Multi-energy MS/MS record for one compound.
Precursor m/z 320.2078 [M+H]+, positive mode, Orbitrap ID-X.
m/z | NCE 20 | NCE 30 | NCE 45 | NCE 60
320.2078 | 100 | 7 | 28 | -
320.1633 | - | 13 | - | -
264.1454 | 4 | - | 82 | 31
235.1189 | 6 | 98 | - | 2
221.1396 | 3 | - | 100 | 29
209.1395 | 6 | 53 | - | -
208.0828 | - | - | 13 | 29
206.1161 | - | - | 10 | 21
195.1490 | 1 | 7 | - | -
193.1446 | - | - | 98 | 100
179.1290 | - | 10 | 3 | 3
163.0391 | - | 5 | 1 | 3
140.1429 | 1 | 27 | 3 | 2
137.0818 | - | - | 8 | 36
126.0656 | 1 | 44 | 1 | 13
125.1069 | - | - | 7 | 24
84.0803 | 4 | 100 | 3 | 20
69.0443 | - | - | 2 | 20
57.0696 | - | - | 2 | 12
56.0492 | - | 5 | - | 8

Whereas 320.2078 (C16H26N5O2+) is the most intense fragment under gentle conditions, 193.1446 (C10H17N4+) prevails under harsh ones.
Fragments	264.1454 C12H18N5O2+, 235.1189 C11H15N4O2+, 221.1396 C11H17N4O+, 209.1395 C10H17N4O+, 208.0828 C8H10N5O2+, 206.1161 C10H14N4O+, 193.1446 C10H17N4+, 179.1290 C9H15N4+
Formula	C16H25N5O2
Smiles	CC(C)CN1CCn2c1nc1c2c(=O)n(CC(C)C)c(=O)n1C
